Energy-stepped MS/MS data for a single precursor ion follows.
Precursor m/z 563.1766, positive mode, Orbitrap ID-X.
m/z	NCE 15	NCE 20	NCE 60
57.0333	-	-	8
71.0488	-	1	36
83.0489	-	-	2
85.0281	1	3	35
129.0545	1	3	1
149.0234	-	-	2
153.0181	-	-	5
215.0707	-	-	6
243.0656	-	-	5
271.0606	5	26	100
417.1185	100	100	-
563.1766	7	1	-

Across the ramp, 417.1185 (C21H21O9+) is the base peak at the low end and 271.0606 (C15H11O5+) at the high end.
Which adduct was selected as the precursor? [M+H]+. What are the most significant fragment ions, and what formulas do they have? 417.1185 C21H21O9+; 271.0606 C15H11O5+; 85.0281 C4H5O2+; 71.0488 C4H7O+. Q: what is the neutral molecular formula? C27H30O13. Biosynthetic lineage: Shikimates and Phenylpropanoids; Isoflavonoids. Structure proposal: c12cc(OC3OC(C)C(O)C(O)C3O)cc(O)c1c(=O)c(-c1ccc(OC3OC(C)C(O)C(O)C3O)cc1)co2.
